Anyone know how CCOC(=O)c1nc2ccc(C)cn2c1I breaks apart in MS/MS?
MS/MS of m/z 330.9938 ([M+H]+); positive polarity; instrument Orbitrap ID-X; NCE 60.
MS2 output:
57.0696 3
65.0384 2
78.0459 3
79.0413 6
92.0490 4
103.0412 35
104.0365 3
104.0490 11
110.0595 18
129.0443 26
130.0521 81
134.0474 3
148.0626 16
158.0469 3
256.9568 100
284.9520 17
302.9625 54
